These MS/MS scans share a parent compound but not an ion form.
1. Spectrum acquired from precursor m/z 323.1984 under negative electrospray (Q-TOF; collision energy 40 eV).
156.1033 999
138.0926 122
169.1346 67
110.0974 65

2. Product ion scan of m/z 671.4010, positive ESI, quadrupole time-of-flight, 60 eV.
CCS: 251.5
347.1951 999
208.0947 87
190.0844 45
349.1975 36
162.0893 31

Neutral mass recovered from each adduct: 324.2057 from 323.1984 as [M-H]-; 324.2059 from 671.4010 as [2M+Na]+.
Q: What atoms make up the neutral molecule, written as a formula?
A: C17H28N2O4
Q: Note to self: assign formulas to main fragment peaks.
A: from the [2M+Na]+ precursor, 347.1951 C17H28N2NaO4+, 208.0947 C9H15NNaO3+, 190.0844 C9H13NNaO2+, 162.0893 C8H13NNaO+
Q: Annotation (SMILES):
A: C1CCC(CCC(=O)O)N(C(=O)CN2CCCCCCC2=O)C1
